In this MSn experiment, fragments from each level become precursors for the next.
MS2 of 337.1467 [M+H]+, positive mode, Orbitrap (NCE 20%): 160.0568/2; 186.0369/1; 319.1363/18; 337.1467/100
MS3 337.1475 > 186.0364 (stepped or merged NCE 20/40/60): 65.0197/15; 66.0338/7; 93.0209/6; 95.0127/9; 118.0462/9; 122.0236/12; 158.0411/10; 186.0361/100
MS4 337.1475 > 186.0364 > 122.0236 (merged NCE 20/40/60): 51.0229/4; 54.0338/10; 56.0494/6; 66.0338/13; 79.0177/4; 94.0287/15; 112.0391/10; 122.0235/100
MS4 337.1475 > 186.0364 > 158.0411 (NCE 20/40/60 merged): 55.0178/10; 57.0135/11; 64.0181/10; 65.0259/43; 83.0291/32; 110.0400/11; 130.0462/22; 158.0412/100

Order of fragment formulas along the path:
C16H19F2N4O2+ -(C8H13N3)-> C8H6F2NO2+ -(C2H2F2)-> C6H4NO2+
C16H19F2N4O2+ -(C8H13N3)-> C8H6F2NO2+ -(CO)-> C7H6F2NO+
FORMULA	C16H18F2N4O2
SMILES	O=C(Nc1cc(C2CCCC2)[nH]n1)c1ccc(OCC(F)F)nc1
NAME	N-(5-cyclopentyl-1H-pyrazol-3-yl)-6-(2,2-difluoroethoxy)pyridine-3-carboxamide
